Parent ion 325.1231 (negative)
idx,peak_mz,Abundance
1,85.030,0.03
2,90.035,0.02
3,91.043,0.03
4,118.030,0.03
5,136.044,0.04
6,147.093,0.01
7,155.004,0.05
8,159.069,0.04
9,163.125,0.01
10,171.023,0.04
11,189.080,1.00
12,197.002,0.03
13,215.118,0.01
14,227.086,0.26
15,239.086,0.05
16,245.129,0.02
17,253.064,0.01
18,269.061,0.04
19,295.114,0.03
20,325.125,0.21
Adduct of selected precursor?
[M-H]-
Formulas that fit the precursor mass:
C15H22N2O4S (+1.1 ppm), C20H19FO3 (-4.4 ppm), C17H20F2O4 (-7.9 ppm), C11H24ClN4O3P (+9.0 ppm); 53 CHNOPSFCl formulas within 10 ppm
Molecular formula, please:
C15H22N2O4S
MS2 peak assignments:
269.061 C11H13N2O4S-, 239.086 C11H15N2O2S-, 227.086 C10H15N2O2S-, 189.080 C11H11NO2-, 171.023 C6H7N2O2S-, 159.069 C10H9NO-, 155.004 C6H5NO2S-, 136.044 C4H10NO2S-
RDBE:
6
Any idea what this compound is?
N-[3-(tert-butylsulfamoyl)phenyl]oxolane-3-carboxamide
Resolved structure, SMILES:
CC(C)(C)NS(=O)(=O)c1cccc(NC(=O)C2CCOC2)c1
Instrument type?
Bruker timsTOF Pro 2
CE:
40 eV
CCS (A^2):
178.8
